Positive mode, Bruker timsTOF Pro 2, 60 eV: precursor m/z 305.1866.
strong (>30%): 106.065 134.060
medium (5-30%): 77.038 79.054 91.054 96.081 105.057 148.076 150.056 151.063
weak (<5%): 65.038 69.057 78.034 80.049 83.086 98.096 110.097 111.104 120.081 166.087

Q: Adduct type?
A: [M+H]+
Q: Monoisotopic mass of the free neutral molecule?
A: 304.1787
Q: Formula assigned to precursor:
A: C17H25N2O3+
Q: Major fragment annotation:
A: 134.060 C8H8NO+, 106.065 C7H8N+, 79.054 C6H7+
Q: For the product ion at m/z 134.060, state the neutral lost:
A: C9H17NO2
Q: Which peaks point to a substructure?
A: 77.038 = phenyl
Q: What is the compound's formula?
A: C17H24N2O3
Q: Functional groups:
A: ester, amide, aniline nitrogen, benzene ring, piperidine
Q: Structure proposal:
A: CC1CCN(C(=O)COC(=O)c2ccc(N(C)C)cc2)CC1
